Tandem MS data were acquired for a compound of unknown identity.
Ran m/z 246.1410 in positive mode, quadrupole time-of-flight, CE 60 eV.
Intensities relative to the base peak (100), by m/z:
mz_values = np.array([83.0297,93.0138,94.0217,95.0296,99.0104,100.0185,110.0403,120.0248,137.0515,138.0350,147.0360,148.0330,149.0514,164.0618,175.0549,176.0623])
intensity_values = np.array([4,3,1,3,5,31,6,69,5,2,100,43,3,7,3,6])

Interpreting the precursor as [M+H]+ gives M = 246.1410 - 1.0073, i.e. 245.1337 Da.
How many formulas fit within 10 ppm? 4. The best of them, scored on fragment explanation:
C11H17F2N3O -1.0 ppm, 5%
C14H16FN3 +3.7 ppm, 81%
C13H21ClFN -3.8 ppm, 16%
C8H18F3N3O2 -5.7 ppm, 15%
The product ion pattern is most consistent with C14H16FN3 (mass error +3.7 ppm, RDBE 8).
Can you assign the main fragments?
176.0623 C9H7FN3+, loss of C5H10
164.0618 C8H7FN3+, loss of C6H10
149.0514 C8H6FN2+, loss of C6H11N
147.0360 C8H4FN2+, loss of C6H13N
Top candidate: N-(1-cyclopropylpropyl)-6-fluoroquinazolin-4-amine, C14H16FN3, SMILES CCC(Nc1ncnc2ccc(F)cc12)C1CC1
Stereochemistry: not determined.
